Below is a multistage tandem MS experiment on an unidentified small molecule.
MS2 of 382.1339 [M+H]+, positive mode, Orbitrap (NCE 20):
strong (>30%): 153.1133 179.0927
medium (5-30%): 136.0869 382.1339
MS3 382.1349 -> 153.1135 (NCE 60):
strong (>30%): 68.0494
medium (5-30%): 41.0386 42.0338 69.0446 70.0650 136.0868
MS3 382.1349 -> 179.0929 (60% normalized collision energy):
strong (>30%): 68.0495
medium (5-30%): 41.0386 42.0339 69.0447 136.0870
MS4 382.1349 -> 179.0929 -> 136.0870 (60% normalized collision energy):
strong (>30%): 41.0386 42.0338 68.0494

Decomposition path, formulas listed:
C16H21FN5O3S+ -(C9H8FNO3S)-> C7H13N4+
C16H21FN5O3S+ -(C8H10FNO2S)-> C8H11N4O+ -(CHNO)-> C7H10N3+
Q: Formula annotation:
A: C16H20FN5O3S
Q: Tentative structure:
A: CCS(=O)(=O)c1cc(F)ccc1NC(=O)NC1CCCn2nc(C)nc21
